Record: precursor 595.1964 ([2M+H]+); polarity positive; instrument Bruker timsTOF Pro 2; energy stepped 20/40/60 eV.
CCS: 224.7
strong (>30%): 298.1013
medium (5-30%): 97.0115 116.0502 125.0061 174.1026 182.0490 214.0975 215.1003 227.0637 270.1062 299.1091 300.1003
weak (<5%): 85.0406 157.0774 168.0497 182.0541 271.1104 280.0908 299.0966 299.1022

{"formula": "C16H15N3OS", "smiles": "N#Cc1cccc(CN2CCNC(=O)C2c2cccs2)c1", "name": "3-{[3-oxo-2-(thiophen-2-yl)piperazin-1-yl]methyl}benzonitrile"}
